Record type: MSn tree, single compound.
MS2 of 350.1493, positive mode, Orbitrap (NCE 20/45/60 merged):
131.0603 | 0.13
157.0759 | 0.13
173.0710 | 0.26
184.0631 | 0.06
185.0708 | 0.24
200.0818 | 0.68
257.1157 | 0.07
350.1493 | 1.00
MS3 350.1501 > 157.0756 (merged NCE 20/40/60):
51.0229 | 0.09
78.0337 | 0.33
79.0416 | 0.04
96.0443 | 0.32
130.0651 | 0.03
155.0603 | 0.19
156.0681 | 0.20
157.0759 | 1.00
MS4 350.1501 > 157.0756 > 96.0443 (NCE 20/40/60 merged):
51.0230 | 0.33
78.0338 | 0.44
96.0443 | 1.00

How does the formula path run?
C20H20N3O3+ -(C10H11NO3)-> C10H9N2+
Precursor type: [M+H]+. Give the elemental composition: C20H19N3O3. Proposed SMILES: CC(Oc1ccccc1)C(=O)N1CCc2nc3ccccn3c(=O)c2C1.
